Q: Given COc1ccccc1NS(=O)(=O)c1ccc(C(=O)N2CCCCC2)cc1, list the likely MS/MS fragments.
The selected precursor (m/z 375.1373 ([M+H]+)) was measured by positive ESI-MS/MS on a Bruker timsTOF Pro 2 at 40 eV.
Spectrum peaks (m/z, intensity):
>30%: 108.045 123.068 189.116
5-30%: 80.050 104.026 226.087
<5%: 161.119 183.069
